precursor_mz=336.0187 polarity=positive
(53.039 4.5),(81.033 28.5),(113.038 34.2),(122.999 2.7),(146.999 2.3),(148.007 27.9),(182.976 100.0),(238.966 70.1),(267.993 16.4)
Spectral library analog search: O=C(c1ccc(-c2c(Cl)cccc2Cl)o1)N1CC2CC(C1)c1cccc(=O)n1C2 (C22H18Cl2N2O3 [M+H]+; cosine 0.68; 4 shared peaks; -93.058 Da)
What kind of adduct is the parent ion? [M+H]+
Which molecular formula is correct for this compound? C16H11Cl2NO3
SMILES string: O=C(NCc1ccco1)c1ccc(-c2ccc(Cl)c(Cl)c2)o1
Instrument: Orbitrap ID-X, MSn scans merged into one pseudo-MS2
Energy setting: NCE 15/20/40/60 merged
